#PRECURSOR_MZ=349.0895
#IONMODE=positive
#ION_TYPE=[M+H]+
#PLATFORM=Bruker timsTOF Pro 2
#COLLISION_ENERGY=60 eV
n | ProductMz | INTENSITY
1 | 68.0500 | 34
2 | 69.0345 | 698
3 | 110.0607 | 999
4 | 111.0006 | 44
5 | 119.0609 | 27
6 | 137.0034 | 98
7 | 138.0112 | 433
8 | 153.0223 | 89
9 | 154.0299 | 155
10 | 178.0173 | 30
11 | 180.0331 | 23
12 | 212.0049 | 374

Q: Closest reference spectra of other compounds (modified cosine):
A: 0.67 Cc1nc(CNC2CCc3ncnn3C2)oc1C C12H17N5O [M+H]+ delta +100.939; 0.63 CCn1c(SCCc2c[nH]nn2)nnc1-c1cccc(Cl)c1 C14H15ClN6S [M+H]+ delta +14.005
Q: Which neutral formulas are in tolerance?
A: C14H16N6OS2 (-1.4 ppm), C16H17ClN4OS (+3.1 ppm), C10H17Cl2F3N6 (-6.2 ppm), C9H22FN4O3PS2 (-9.4 ppm), C16H14ClFN4O2 (+9.5 ppm); 115 CHNOPSFCl formulas within 10 ppm
Q: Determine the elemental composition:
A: C16H17ClN4OS
Q: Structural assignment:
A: n1c(C)oc(C)c1CSc1nnc(-c2cccc(Cl)c2)n1CC
Q: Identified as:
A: 3-(3-chlorophenyl)-5-{[(2,5-dimethyl-1,3-oxazol-4-yl)methyl]sulfanyl}-4-ethyl-4H-1,2,4-triazole
